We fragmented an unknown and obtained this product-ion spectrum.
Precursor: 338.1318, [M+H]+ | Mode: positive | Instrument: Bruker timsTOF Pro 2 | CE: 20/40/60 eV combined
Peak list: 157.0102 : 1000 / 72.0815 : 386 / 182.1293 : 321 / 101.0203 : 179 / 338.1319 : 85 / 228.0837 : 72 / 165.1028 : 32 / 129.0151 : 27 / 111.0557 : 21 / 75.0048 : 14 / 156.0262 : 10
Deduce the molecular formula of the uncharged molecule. C16H17F2N3O3. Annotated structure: c1c(F)cc(O)c(C(=O)NC(c2nc(C3CC3)no2)C(C)C)c1F.
